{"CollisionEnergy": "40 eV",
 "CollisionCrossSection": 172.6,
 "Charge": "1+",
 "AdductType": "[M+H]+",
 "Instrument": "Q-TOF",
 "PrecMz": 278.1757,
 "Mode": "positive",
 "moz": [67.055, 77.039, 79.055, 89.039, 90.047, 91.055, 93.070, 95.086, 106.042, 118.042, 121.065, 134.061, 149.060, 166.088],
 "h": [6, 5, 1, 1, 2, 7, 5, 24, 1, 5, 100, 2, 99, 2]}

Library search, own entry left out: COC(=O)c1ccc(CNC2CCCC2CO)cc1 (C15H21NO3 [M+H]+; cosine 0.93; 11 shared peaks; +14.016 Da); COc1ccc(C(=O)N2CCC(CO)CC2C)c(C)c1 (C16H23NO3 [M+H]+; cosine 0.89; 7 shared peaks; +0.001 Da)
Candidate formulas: C16H23NO3 (+2.3 ppm), C11H24ClN5O (+5.4 ppm), C10H24N5O2P (+6.0 ppm), C9H20FN7O2 (+7.8 ppm), C13H27NO3S (-9.9 ppm); 9 CHNOPSFCl formulas within 10 ppm
Proposed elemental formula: C16H23NO3
Main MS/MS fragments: 149.060 C9H9O2+; 121.065 C8H9O+; 95.086 C7H11+; 91.055 C7H7+; 67.055 C5H7+
Can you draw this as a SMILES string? COC(=O)c1ccc(CNC2CCCC2(C)CO)cc1
